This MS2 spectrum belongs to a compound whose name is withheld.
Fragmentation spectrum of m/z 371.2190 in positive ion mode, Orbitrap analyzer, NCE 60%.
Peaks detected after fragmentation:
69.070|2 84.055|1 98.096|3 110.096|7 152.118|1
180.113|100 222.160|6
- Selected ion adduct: [M+H]+
- exact_mass_neutral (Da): 370.2117
- Formula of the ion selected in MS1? C19H27N6O2+
- Annotate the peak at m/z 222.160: C12H20N3O+
- Molecular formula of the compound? C19H26N6O2
- What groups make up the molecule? tertiary amine, piperidine, imidazole
- Which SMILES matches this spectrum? Cc1cn2nc(OCC3CCN(Cc4nc(C(C)C)no4)CC3)ccc2n1
